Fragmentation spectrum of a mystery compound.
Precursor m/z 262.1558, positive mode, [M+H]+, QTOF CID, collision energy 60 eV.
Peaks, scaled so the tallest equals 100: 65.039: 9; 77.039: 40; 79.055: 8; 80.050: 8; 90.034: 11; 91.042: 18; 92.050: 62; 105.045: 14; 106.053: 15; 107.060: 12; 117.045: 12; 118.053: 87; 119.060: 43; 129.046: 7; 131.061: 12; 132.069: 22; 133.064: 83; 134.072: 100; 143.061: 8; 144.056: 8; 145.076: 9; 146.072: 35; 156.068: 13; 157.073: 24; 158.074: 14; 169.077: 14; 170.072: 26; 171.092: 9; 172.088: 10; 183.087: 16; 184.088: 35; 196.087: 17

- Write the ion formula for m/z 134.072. C7H8N3+
- Determine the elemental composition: C14H19N3O2
- Unsaturation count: 7
- Annotation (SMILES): COC1(CNc2nc3ccccc3[nH]2)CCOCC1
